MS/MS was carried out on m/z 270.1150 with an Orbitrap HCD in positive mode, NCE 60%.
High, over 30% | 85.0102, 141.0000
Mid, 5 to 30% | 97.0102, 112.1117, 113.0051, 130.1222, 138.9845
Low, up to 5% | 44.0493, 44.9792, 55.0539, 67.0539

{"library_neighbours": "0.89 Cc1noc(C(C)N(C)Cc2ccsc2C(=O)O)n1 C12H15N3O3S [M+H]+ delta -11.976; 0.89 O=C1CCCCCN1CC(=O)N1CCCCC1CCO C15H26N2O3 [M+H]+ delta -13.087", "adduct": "[M+H]+", "candidate_formulas": "C14H12FN5 (+0.2 ppm), C10H17F2NO5 (+0.9 ppm), C11H21F2NS2 (-2.3 ppm), C13H19NO3S (-3.1 ppm); 7 CHNOPSFCl formulas within 5 ppm", "formula": "C13H19NO3S", "precursor_ion": "C13H20NO3S+", "smiles": "O=C(O)c1sccc1CN1CCCCCC1CO"}
